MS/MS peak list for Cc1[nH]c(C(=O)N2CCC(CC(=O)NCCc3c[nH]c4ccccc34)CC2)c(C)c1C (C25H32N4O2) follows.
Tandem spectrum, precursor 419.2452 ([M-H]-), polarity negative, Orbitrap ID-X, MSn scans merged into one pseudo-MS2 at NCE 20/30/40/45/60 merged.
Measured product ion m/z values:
abundant (above 30% of base peak): [41.9984 [CNO-] / 141.1033 [C7H13N2O-] / 284.1767 [C17H22N3O-]]
less abundant (5-30%): [419.2454 [C25H31N4O2-]]
